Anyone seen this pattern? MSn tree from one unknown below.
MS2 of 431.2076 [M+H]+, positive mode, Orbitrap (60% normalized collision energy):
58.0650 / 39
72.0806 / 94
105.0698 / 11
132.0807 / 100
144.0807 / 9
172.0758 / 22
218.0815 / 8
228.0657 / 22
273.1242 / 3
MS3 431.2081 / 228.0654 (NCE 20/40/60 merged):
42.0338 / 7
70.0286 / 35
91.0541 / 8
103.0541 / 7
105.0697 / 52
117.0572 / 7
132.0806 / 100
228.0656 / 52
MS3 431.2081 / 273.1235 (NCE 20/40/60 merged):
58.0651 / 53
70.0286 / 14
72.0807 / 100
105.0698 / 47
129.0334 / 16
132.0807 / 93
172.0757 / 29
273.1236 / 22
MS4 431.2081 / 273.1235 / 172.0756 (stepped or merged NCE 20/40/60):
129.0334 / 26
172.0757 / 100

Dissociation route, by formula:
C25H27N4O3+, minus C12H17N3 gives C13H10NO3+
C25H27N4O3+, minus C10H10N2 gives C15H17N2O3+, minus C4H7NO2 gives C11H10NO+
Which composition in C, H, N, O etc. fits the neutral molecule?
C25H26N4O3
Annotation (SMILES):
Cc1c(C(O)=C2C(=O)C(=O)N(CCN(C)C)C2c2ccccc2)cnn1-c1ccccc1
